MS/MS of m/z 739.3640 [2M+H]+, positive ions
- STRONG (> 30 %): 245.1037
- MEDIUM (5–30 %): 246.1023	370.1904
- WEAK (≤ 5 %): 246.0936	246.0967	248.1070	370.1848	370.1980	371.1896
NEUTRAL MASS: 369.1801
FORMULA: C19H23N5O3
FRAGMENTS: 245.1037 C12H13N4O2+
SMILES: CC1CCCC1NC(=O)N1CCN(c2oc(-c3ccco3)nc2C#N)CC1
NAME: 4-[4-cyano-2-(furan-2-yl)-1,3-oxazol-5-yl]-N-(2-methylcyclopentyl)piperazine-1-carboxamide
INSTRUMENT: Bruker timsTOF Pro 2
COLLISION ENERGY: 40 eV
CCS: 266.6
